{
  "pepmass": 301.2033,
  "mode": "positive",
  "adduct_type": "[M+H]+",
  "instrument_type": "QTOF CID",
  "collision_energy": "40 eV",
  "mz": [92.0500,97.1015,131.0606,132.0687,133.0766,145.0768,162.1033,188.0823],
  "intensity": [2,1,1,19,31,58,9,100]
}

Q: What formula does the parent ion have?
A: C17H25N4O+
Q: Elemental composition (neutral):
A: C17H24N4O
Q: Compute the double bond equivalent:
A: 8
Q: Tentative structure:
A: CC1CCCCC1NC(=O)NCCc1nc2ccccc2[nH]1
